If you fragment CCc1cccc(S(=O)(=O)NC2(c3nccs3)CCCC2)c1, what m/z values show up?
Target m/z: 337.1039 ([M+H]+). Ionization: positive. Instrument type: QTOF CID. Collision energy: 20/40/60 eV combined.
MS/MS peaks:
{86.0064, 12.3%}, {124.0223, 3.4%}, {152.0543, 100.0%}
